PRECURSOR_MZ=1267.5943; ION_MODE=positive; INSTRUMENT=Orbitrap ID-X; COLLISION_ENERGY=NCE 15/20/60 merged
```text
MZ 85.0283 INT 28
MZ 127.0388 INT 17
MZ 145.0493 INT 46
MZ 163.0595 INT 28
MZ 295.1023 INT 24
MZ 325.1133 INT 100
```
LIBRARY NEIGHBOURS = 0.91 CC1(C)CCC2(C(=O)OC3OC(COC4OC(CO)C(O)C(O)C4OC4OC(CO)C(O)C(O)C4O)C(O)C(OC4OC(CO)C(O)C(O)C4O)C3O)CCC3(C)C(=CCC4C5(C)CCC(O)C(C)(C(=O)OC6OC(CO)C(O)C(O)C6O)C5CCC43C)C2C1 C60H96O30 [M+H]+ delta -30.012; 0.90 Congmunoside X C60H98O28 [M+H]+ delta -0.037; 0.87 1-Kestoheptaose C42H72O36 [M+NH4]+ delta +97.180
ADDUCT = [M+H]+
FORMULA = C59H94O29
CLASS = Lipids and lipid-like molecules > Prenol lipids > Terpene glycosides
SMILES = C1(OC2OCC(O)C(O)C2O)CCC2(C)C(CCC3(C)C2CC=C2C4CC(C)(C)CCC4(C(=O)OC4OC(COC5OC(CO)C(O)C(O)C5OC5OC(CO)C(O)C(O)C5O)C(O)C(OC5OC(CO)C(O)C(O)C5O)C4O)CCC23C)C1(C)C(=O)O
MAIN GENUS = Dianthus
